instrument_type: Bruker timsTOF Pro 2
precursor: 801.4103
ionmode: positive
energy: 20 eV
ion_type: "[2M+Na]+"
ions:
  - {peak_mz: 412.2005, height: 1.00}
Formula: C24H27N3O2
